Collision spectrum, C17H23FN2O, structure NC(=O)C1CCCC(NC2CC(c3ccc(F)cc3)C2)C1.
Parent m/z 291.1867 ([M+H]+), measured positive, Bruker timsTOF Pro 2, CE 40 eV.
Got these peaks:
79.055 4
81.071 33
83.030 2
83.086 52
98.097 2
108.082 19
109.046 100
121.045 5
126.092 84
128.063 5
129.071 18
133.045 3
134.053 15
147.061 15
149.077 96
Ion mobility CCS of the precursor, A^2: 172.6
